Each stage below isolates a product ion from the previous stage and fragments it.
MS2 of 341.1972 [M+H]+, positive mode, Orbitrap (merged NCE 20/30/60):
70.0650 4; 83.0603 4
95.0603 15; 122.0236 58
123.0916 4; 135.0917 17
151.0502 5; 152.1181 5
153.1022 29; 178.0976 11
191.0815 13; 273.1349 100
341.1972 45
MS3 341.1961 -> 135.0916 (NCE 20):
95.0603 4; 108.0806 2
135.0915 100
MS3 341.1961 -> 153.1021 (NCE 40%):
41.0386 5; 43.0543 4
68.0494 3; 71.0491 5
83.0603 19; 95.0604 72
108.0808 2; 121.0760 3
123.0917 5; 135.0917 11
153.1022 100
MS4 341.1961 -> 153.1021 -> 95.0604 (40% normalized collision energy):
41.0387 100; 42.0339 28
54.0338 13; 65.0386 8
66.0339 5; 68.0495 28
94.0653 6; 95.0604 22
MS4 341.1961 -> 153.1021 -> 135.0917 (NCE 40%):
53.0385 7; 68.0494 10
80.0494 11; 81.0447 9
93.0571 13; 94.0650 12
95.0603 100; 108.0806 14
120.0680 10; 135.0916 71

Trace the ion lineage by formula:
C19H25N4O2+ -(C11H14N2O2)-> C8H11N2+
Question: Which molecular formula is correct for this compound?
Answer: C19H24N4O2
Question: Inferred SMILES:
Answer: C1CCC(Oc2ccc(C(=O)N3CC(Cn4cc(C)cn4)C3)cn2)C1
Question: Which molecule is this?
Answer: 2-(cyclopentyloxy)-5-{3-[(4-methyl-1H-pyrazol-1-yl)methyl]azetidine-1-carbonyl}pyridine
